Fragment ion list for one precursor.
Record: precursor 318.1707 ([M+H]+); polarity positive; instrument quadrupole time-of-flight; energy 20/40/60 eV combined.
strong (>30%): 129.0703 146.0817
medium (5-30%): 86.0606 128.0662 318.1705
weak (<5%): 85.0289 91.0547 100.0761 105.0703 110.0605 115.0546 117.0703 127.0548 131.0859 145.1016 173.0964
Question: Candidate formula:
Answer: C18H23NO4
Question: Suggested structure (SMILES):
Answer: O=C(O)CC1CN(C(=O)CC2CCc3ccccc3C2)CCO1
Question: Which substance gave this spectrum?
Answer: 2-{4-[2-(1,2,3,4-tetrahydronaphthalen-2-yl)acetyl]morpholin-2-yl}acetic acid
